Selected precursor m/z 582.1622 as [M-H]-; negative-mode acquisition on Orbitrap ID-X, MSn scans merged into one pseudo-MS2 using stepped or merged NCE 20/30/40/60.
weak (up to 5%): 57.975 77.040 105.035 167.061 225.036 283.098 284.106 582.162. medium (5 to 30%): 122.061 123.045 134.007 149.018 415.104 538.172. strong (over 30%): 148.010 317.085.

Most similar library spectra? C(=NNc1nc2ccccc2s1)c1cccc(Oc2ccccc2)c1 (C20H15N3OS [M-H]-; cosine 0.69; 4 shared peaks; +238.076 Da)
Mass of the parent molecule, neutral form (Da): 583.1712
Formulas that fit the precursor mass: C31H29N5O3S2 (-2.9 ppm), C14H33F4N7O9S2 (-3.9 ppm), C21H31ClF5N3O8 (-4.3 ppm), C20H32ClFN7O8P (-4.8 ppm); 342 CHNOPSFCl formulas within 5 ppm
State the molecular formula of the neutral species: C31H29N5O3S2
What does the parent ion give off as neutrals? CO2 (carbon dioxide) to 538.172
Rings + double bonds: 20
Output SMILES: NCc1ccc(OCCCc2sc(-c3ccc4c(c3)C(=NNc3nc5ccccc5s3)CCC4)nc2C(=O)O)cc1
